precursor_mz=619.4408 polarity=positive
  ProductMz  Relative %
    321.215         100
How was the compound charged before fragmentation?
[2M+Na]+
Neutral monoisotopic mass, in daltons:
298.2256
Q: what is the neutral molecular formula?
C16H30N2O3
Which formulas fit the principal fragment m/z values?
321.215 C16H30N2NaO3+
Instrument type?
Bruker timsTOF Pro 2
Collision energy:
40 eV
Collision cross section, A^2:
252.1
